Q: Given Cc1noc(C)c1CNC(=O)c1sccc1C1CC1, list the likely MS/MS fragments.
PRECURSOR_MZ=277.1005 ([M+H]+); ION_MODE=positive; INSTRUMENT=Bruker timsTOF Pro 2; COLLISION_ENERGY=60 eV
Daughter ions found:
68.050 60
77.039 65
79.055 96
82.065 8
85.011 4
89.039 3
91.054 6
97.011 35
98.061 2
109.011 3
110.059 4
112.022 3
121.011 6
122.006 12
122.019 3
123.027 100
140.015 3
151.022 5
